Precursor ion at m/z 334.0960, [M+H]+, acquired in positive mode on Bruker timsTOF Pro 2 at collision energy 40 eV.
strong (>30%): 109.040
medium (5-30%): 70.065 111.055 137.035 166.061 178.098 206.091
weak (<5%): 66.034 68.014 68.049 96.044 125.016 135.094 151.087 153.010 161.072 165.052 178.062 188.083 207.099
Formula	C16H16ClN3O3
Groups	amide, phenol, benzene ring, pyrrolidine, pyrimidine, aryl chloride
Smiles	Cc1cc(C(=O)N2CCC(Oc3cccc(Cl)c3)C2)nc(O)n1
